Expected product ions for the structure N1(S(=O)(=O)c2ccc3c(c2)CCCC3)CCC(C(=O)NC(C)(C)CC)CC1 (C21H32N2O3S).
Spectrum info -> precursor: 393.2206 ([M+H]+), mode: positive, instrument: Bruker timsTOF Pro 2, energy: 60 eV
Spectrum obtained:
strong (>30%): 131.0860 91.0545
medium (5-30%): 116.0624 195.0479 129.0705 159.0920 82.0652
weak (<5%): 115.0544
